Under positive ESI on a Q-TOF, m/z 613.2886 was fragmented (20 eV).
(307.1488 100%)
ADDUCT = [2M+H]+
FORMULA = C16H22N2O2S
PRECURSOR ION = C32H45N4O4S2+
GROUPS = urea, thiophene
SMILES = O=C(NCc1cccs1)NC1C2CCOC2C12CCCC2
